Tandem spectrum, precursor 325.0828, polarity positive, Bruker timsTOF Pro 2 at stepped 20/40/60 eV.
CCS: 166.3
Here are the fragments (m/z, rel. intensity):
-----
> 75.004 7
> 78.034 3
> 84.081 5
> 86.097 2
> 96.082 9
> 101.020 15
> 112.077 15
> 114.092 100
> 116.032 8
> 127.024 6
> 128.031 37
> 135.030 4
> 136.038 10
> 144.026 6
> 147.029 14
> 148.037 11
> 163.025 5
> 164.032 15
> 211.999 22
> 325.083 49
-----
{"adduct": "[M+H]+", "neutral_mass": "324.0755", "formula": "C12H15F3N2O3S", "groups": "sulfonamide, pyridine, morpholine, trifluoromethyl", "smiles": "S(=O)(=O)(c1ccc(C(F)(F)F)nc1)N1CC(C)OCC1C"}
